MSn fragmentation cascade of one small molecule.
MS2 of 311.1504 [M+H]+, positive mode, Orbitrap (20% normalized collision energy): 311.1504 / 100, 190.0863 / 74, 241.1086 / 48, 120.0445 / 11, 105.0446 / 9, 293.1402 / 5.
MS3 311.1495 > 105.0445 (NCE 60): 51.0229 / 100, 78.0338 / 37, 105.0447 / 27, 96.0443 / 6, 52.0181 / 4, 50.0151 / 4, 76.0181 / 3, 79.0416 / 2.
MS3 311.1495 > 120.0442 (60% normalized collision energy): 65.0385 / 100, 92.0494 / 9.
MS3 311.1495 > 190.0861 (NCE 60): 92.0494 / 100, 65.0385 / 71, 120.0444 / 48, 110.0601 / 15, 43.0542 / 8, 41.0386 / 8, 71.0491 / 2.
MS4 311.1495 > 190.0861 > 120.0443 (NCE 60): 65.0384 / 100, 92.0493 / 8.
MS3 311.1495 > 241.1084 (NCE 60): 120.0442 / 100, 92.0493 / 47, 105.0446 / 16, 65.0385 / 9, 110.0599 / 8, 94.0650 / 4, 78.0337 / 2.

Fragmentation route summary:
C17H19N4O2+ -(C11H14N2O2)-> C6H5N2+
C17H19N4O2+ -(C10H13N3O)-> C7H6NO+
C17H19N4O2+ -(C6H7N3)-> C11H12NO2+ -(C4H6O)-> C7H6NO+
C17H19N4O2+ -(C4H6O)-> C13H13N4O+
State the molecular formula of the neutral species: C17H18N4O2
Output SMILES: CCCC(=O)Nc1ccc(C(=O)NN=Cc2cccnc2)cc1
